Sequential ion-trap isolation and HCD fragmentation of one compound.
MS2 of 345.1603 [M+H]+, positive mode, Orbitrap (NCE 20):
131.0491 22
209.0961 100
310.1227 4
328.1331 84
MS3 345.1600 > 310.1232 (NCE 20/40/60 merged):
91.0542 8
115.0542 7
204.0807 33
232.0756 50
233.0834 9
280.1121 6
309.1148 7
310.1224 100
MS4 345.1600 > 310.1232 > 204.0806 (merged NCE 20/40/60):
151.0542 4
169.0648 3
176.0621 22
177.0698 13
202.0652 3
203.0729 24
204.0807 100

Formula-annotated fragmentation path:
C22H21N2O2+ -(H5NO)-> C22H16NO+ -(C7H6O)-> C15H10N+
Identify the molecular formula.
C22H20N2O2
In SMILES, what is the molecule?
NC(=O)c1ccccc1NC(=O)c1ccccc1CCc1ccccc1
